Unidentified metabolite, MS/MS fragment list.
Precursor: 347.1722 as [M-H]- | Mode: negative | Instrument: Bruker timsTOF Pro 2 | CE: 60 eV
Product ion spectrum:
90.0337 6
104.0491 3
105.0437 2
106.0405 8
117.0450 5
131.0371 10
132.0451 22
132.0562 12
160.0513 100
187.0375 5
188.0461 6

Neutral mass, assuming [M-H]-: 347.1722 + 1.0073 = 348.1795 Da.
formula_candidates=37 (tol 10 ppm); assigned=C17H24N4O4; error=-0.8 ppm; rdbe=8
Candidate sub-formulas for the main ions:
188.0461 C9H6N3O2-, loss of C8H17NO2
160.0513 C8H6N3O-, loss of C9H17NO3
132.0562 C7H6N3-, loss of C10H17NO4
106.0405 C5H4N3-, loss of C12H19NO4
Substructure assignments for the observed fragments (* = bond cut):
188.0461 *C(=O)Cc1c(C)[nH]c2ccnn2c1=O
160.0513 *Cc1c(C)[nH]c2ccnn2c1=O
So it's COCC1CN(C(=O)Cc2c(C)[nH]c3ccnn3c2=O)CC(C)(C)O1, which fits C17H24N4O4.
